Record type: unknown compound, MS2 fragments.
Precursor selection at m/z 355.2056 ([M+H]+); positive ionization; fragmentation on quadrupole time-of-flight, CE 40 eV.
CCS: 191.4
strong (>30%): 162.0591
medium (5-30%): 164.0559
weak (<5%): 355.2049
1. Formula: C18H30N2O3S
2. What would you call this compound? N-[(adamantan-1-yl)methyl]-2-[(1,1-dioxo-1lambda6-thiolan-3-yl)(methyl)amino]acetamide
3. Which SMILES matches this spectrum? CN(CC(=O)NCC12CC3CC(CC(C3)C1)C2)C1CCS(=O)(=O)C1
